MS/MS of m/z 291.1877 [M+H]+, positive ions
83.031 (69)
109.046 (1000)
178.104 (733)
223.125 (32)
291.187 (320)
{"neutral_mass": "290.1794", "candidate_formulas": "C19H27Cl (+1.0 ppm), C17H23FN2O (+3.4 ppm), C12H26N4O2S (+9.6 ppm); 13 CHNOPSFCl formulas within 10 ppm", "formula": "C17H23FN2O", "fragments": "223.125 C12H16FN2O+; 178.104 C11H13FN+; 109.046 C7H6F+", "diagnostic_ions": "109.046 = fluorobenzyl", "rdbe": "7", "smiles": "c1(F)ccc(CN2CCCC2C(=O)NC(C)C2CC2)cc1", "instrument": "Bruker timsTOF Pro 2", "collision_energy": "20/40/60 eV combined", "ccs": "170.5"}
